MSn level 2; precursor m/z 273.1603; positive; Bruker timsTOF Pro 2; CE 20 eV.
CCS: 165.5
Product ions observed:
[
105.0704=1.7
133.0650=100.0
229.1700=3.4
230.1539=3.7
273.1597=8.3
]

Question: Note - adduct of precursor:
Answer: [M+H-NH3]+
Question: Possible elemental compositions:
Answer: C16H23N3O2 (+1.9 ppm), C15H28ClNO2 (-4.4 ppm), C11H24ClN7 (+4.8 ppm), C11H23F4N3O (+6.4 ppm); 9 CHNOPSFCl formulas within 10 ppm
Question: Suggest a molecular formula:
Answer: C16H23N3O2
Question: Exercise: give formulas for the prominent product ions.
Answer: 230.1539 C15H20NO+; 229.1700 C15H21N2+; 133.0650 C9H9O+
Question: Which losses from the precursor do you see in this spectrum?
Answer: CHNO (isocyanic acid) to 230.1539
Question: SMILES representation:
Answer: CCc1ccc(C(=O)N2CCCCC2CNC(N)=O)cc1
